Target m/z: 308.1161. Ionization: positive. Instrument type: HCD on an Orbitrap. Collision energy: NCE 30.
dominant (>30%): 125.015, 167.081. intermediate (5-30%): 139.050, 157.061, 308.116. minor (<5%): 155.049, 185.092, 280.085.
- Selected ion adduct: [M+H]+
- Which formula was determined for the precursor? C15H19ClN3O2+
- Notable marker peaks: 125.015 = chlorobenzyl
- What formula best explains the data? C15H18ClN3O2
- Which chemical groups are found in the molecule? amide, benzene ring, pyrazole, aryl chloride
- Structure, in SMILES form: CCOc1nn(CC)cc1C(=O)NCc1ccc(Cl)cc1
